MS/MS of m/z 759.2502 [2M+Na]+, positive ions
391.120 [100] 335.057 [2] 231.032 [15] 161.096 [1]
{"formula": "C19H20N4O2S", "groups": "amide; benzene ring; pyrazole; thiazole", "smiles": "Cn1cc(-c2nc(C(=O)NC3CC(C)(C)Oc4ccccc43)cs2)cn1", "name": "N-(2,2-dimethyl-3,4-dihydro-2H-1-benzopyran-4-yl)-2-(1-methyl-1H-pyrazol-4-yl)-1,3-thiazole-4-carboxamide", "instrument": "Bruker timsTOF Pro 2", "collision_energy": "60 eV", "ccs": "283.1"}
